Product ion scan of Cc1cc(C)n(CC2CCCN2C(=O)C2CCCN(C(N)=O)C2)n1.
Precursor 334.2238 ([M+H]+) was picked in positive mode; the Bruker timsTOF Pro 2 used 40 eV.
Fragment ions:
> 30 % | 84.081 [C5H10N+], 152.108 [C9H14NO+], 206.130 [C11H16N3O+]
5–30 % | 82.065 [C5H8N+], 94.065 [C6H8N+], 128.070, 195.150 [C11H19N2O+], 221.129 [C12H17N2O2+], 317.198 [C17H25N4O2+]
≤ 5 % | 97.078 [C5H9N2+], 112.077 [C6H10NO+], 127.087 [C6H11N2O+], 140.109 [C8H14NO+], 180.146, 318.204 [C17H26N4O2+]
CCS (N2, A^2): 177.6
